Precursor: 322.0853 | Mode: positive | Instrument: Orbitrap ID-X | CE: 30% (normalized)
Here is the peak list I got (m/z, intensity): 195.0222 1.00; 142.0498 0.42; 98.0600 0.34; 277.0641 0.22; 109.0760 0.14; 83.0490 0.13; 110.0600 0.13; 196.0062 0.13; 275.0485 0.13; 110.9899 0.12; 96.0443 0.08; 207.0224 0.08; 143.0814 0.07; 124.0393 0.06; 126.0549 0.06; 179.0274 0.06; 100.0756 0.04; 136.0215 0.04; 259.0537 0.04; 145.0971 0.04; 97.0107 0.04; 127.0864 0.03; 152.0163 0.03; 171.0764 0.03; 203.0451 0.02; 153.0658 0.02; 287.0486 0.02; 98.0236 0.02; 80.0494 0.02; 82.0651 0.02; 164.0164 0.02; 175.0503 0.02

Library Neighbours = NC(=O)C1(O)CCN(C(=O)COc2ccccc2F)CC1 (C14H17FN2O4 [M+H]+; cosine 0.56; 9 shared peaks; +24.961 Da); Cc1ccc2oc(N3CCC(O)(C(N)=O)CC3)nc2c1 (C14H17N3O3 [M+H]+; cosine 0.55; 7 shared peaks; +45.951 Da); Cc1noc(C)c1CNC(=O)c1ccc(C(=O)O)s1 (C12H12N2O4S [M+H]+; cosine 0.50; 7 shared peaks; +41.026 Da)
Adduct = [M+H]+
Formula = C14H15N3O4S
Fragments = 195.0222 C8H7N2O2S+; 142.0498 C6H8NO3+; 98.0600 C5H8NO+
Smiles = C1CN(C(=O)c2cc(-c3cccs3)on2)CCC1(O)C(N)=O
